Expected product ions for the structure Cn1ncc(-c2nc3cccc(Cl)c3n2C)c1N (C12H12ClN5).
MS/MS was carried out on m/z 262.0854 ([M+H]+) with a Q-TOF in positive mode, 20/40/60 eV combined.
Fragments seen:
strong (>30%): 262.086
medium (5-30%): 165.022 177.022 190.019 191.033 192.035 206.049 219.044 230.036 246.055 247.062
weak (<5%): 156.056 157.066 179.038 203.025 204.033 218.049 229.028 231.043 245.059
